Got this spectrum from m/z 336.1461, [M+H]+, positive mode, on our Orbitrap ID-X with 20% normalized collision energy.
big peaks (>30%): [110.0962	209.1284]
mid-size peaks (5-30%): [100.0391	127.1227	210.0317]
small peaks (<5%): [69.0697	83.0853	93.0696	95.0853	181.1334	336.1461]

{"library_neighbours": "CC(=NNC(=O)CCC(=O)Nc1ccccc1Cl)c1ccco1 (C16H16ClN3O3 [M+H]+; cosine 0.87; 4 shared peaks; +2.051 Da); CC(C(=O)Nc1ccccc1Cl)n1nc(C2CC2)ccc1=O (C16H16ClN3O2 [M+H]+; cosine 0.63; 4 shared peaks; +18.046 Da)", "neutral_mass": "335.1401", "candidate_formulas": "C12H22ClF4N3O (+0.2 ppm), C14H22FNO7 (+2.4 ppm), C17H22ClN3O2 (-3.7 ppm), C10H21N7O4S (+3.7 ppm), C8H24ClFN7O2P (-4.0 ppm); 26 CHNOPSFCl formulas within 5 ppm", "formula": "C17H22ClN3O2", "rdbe": "8", "groups": "amide, benzene ring, aryl chloride", "smiles": "CCC1CCCC1=NNC(=O)CCC(=O)Nc1ccccc1Cl"}
